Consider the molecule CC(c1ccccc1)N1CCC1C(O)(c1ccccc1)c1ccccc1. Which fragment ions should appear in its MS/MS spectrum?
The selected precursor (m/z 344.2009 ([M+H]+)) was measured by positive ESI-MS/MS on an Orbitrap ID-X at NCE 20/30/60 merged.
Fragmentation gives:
79.054 [8%]; 95.049 [5%]; 103.054 [5%]; 105.033 [37%]; 105.070 [100%]; 167.085 [18%]; 223.112 [96%]; 344.201 [8%]
